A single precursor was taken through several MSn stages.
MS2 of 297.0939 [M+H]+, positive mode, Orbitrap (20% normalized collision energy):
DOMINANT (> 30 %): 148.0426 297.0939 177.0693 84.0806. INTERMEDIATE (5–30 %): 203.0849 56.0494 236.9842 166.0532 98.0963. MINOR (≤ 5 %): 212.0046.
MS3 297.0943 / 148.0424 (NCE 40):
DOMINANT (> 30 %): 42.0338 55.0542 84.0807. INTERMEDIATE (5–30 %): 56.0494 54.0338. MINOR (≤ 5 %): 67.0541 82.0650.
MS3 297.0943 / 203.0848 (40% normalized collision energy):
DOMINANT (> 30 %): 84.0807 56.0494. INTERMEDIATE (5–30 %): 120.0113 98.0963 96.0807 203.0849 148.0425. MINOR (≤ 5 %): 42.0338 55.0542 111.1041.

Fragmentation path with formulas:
C10H21N2O4S2+, minus C5H11NO2S gives C5H10NO2S+
C10H21N2O4S2+, minus C2H6O2S gives C8H15N2O2S+
{"formula": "C10H20N2O4S2", "smiles": "CCS(=O)(=O)C1CN(S(=O)(=O)N2CCCCC2)C1"}
